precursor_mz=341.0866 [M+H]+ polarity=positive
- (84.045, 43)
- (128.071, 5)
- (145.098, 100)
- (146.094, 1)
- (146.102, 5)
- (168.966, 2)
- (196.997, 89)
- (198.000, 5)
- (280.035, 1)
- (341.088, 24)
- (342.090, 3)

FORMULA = C15H21BrN2O2
PRECURSOR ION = C15H22BrN2O2+
FRAGMENTS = 196.997 C9H10Br+; 145.098 C6H13N2O2+; 128.071 C6H10NO2+; 84.045 C4H6NO+
SMILES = O1CCNCC1CC(=O)NC(C)(C)c1ccc(Br)cc1
INSTRUMENT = Bruker timsTOF Pro 2
COLLISION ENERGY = 20 eV
CCS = 172.2
